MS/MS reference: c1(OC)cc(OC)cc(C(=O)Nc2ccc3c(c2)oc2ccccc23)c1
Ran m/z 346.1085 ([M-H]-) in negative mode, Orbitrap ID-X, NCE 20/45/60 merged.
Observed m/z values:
41.998 (3)
95.013 (24)
122.037 (32)
123.008 (3)
138.032 (4)
182.061 (2)
208.039 (2)
330.077 (3)
331.085 (15)
346.108 (100)
